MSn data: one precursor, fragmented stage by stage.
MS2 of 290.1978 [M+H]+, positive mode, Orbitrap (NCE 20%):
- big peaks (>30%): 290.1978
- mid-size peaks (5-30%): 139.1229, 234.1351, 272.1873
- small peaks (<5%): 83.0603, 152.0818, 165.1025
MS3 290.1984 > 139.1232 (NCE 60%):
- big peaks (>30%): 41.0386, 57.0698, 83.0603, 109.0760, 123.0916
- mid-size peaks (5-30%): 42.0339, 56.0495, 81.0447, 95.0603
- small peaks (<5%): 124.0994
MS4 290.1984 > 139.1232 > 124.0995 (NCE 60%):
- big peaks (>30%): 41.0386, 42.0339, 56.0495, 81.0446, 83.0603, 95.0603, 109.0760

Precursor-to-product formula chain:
C15H24N5O+ -(C7H9N3O)-> C8H15N2+ -(CH3)-> C7H12N2+
Formula	C15H23N5O
Smiles	CCc1[nH]nc(NC(=O)c2cc(C(C)(C)C)nn2C)c1C
